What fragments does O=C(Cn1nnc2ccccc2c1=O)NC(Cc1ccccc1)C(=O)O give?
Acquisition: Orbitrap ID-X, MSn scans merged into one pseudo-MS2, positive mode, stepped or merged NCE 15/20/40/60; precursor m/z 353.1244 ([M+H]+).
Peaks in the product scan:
strong (>30%): 132.0806 [C9H10N+] 65.0385 121.0283 132.0443 120.0443 279.1127 130.0649 [C9H8N+] 251.1177
medium (5-30%): 120.0807 [C8H10N+] 117.0571 [C8H7N+] 177.0659 92.0494
